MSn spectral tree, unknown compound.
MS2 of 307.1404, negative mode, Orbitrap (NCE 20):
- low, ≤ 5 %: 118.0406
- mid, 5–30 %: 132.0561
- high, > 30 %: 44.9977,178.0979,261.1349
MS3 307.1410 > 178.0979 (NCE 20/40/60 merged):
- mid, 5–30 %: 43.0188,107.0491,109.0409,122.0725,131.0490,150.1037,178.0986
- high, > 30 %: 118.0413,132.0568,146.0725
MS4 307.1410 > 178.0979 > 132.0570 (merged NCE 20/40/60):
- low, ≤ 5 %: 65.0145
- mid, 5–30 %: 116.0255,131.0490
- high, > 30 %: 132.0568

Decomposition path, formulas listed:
C14H19N4O4- -(C5H7NO3)-> C9H12N3O- -(C2H6O)-> C7H6N3-
- Fragmented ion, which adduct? [M+HCOO]-
- From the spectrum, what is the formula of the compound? C13H18N4O2
- Give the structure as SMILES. O=C(Nc1cccnc1N1CCOCC1)NC1CC1
